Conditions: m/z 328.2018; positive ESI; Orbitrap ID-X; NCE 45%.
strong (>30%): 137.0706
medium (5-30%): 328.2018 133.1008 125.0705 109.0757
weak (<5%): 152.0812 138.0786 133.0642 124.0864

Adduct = [M+H]+
Neutral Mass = 327.1947
Precursor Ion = C19H26N3O2+
Fragments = 152.0812 C7H10N3O+; 137.0706 C7H9N2O+; 133.1008 C10H13+; 125.0705 C6H9N2O+; 109.0757 C6H9N2+
Formula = C19H25N3O2
Rdbe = 9
Groups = amide; benzene ring; imidazole
Smiles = CC(C)c1ccc(CCC(=O)NCc2cnc3n2CCOC3)cc1
